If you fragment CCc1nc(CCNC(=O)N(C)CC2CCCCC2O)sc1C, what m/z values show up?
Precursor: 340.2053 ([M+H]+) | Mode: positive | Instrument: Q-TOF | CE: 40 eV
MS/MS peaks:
[197.0748,100%]
[154.0690,39%]
[141.0614,7%]
[144.1390,6%]
[126.1283,6%]
[95.0863,3%]
CCS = 183.2
